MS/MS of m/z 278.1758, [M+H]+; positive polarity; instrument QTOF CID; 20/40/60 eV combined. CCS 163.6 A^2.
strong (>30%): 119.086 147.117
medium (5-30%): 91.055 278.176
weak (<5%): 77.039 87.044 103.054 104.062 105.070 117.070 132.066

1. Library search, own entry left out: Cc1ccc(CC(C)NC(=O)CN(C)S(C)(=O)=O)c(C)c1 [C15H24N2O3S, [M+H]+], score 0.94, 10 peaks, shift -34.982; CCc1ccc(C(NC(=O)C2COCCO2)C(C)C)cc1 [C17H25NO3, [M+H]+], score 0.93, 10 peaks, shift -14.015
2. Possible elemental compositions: C13H24FNO4 (-1.5 ppm), C16H23NO3 (+2.6 ppm), C14H25F2NS (+3.4 ppm), C10H24N5O2P (+6.4 ppm); 9 CHNOPSFCl formulas within 10 ppm
3. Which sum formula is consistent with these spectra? C16H23NO3
4. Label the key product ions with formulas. 147.117 C11H15+, 119.086 C9H11+, 91.055 C7H7+
5. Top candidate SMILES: Cc1cc(C)cc(CC(C)NC(=O)C2COCCO2)c1
